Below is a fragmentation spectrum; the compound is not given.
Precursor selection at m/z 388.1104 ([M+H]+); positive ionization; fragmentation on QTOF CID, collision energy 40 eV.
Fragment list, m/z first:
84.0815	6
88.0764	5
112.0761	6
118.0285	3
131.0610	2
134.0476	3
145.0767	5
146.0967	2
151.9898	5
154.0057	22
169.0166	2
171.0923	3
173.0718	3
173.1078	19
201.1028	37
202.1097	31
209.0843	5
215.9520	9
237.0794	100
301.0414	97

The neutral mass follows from [M+H]+ as 388.1104 - 1.0073 = 387.1031 Da.
Mass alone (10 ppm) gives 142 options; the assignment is C16H22ClN3O4S, error +3.0 ppm, RDBE 7.
Given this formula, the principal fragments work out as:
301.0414 C12H14ClN2O3S+, loss of C4H9NO
237.0794 C12H14ClN2O+, loss of C4H9NO3S
201.1028 C12H13N2O+, loss of C4H10ClNO3S
173.1078 C11H13N2+, loss of C5H10ClNO4S
154.0057 C7H5ClNO+, loss of C9H18N2O3S
The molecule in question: N-[3-chloro-4-(piperidine-1-carbonyl)phenyl]-3-methoxyazetidine-1-sulfonamide (C16H22ClN3O4S), SMILES COC1CN(S(=O)(=O)Nc2ccc(C(=O)N3CCCCC3)c(Cl)c2)C1.
